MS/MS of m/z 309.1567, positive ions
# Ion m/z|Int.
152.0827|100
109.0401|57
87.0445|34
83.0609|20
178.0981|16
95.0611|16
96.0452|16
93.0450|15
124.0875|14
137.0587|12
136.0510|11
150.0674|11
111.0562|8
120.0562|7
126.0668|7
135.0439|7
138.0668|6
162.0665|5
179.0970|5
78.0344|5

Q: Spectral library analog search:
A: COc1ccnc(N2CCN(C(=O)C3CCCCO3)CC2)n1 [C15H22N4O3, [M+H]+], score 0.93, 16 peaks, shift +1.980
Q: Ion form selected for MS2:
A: [M+H]+
Q: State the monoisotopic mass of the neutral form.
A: 308.1485
Q: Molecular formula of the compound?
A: C14H20N4O4
Q: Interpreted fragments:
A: 178.0981 C9H12N3O+; 152.0827 C7H10N3O+; 109.0401 C5H5N2O+; 96.0452 C5H6NO+; 95.0611 C5H7N2+; 93.0450 C5H5N2+; 87.0445 C4H7O2+; 83.0609 C4H7N2+
Q: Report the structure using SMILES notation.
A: COc1ccnc(N2CCN(C(=O)C3COCCO3)CC2)n1
Q: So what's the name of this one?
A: 2-[4-(1,4-dioxane-2-carbonyl)piperazin-1-yl]-4-methoxypyrimidine
Q: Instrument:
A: Bruker timsTOF Pro 2
Q: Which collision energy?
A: 60 eV
Q: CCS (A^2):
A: 168.1
